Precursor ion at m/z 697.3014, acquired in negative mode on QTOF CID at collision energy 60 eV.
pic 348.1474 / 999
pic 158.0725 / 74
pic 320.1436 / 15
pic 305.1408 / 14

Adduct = [2M-H]-
Neutral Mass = 349.1539
Formula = C19H19N5O2
Precursor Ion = C38H37N10O4-
Smiles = Cc1nc(-c2cccc(C(=O)Nc3cccc(C(=O)N(C)C)c3)c2)n[nH]1
Name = N-[3-(dimethylcarbamoyl)phenyl]-3-(5-methyl-1H-1,2,4-triazol-3-yl)benzamide
